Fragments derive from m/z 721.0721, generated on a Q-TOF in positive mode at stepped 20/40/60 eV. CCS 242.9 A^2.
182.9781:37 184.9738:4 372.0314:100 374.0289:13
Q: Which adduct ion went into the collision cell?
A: [2M+Na]+
Q: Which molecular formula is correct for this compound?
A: C14H14F3NO2S2
Q: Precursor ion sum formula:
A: C28H28F6N2NaO4S4+
